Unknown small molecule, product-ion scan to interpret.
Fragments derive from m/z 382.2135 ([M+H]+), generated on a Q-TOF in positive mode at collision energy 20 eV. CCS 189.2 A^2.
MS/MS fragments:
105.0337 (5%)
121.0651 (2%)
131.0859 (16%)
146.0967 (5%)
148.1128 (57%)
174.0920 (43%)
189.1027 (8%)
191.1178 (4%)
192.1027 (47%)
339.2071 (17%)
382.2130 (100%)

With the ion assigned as [M+H]+, the free molecule has mass 382.2135 - 1.0073 = 381.2062.
Candidates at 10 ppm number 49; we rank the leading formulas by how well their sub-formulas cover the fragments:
C19H28FN3O4 -0.4 ppm, 100%
C15H27N9OS +0.8 ppm, 100%
C22H27N3O3 +2.6 ppm, 100%
Coverage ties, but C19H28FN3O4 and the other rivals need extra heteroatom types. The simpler C22H27N3O3 is right (+2.6 ppm; RDBE 11).
Can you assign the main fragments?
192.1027 C11H14NO2+, loss of C11H14N2O
189.1027 C11H13N2O+, loss of C11H15NO2
174.0920 C11H12NO+, loss of C11H16N2O2
148.1128 C10H14N+, loss of C12H14N2O3
146.0967 C10H12N+, loss of C12H16N2O3
131.0859 C10H11+, loss of C12H17N3O3
105.0337 C7H5O+, loss of C15H23N3O2
Verdict: C(NC(=O)N1CCC(c2ccccc2)C1)c1cccc(OCC(=O)NCC)c1 (formula C22H27N3O3).
